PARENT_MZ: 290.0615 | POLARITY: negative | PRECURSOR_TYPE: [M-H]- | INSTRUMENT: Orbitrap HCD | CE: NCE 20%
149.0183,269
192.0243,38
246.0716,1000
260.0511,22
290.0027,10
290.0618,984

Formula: C13H13N3O3S
Smiles: c1(C)nsc2ncc(C(=O)N3CCC(C(=O)O)C3)cc12
